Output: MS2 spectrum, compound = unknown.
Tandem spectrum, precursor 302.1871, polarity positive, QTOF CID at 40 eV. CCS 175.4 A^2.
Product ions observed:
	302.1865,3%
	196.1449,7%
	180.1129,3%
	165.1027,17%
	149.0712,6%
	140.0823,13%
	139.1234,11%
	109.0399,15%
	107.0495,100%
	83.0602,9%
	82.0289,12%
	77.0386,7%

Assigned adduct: [M+H]+. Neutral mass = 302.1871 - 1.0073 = 301.1798 Da.
15 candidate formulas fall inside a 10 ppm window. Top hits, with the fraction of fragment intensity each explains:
C14H24FN3O3 -1.1 ppm, 96%
C17H23N3O2 +2.6 ppm, 99%
C10H20FN9O +7.8 ppm, 99%
C14H27N3O2S -8.5 ppm, 96%
Equal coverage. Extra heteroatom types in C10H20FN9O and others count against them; C17H23N3O2 stands (+2.6 ppm, RDBE 8).
Main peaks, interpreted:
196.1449 C10H18N3O+, loss of C7H6O
165.1027 C9H13N2O+, loss of C8H11NO
140.0823 C6H10N3O+, loss of C11H14O
139.1234 C8H15N2+, loss of C9H9NO2
109.0399 C5H5N2O+, loss of C12H19NO
107.0495 C7H7O+, loss of C10H17N3O; hydroxybenzyl
83.0602 C4H7N2+, loss of C13H17NO2
Which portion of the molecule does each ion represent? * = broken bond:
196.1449 *N(C)C(=O)c1cn(C)nc1C(C)(C)C
165.1027 *C(=O)c1cn(C)nc1C(C)(C)C
140.0823 *c1nn(C)cc1C(=O)N(*)C
139.1234 *c1cn(C)nc1C(C)(C)C
Candidate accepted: CN(Cc1ccc(O)cc1)C(=O)c1cn(C)nc1C(C)(C)C, C17H23N3O2.
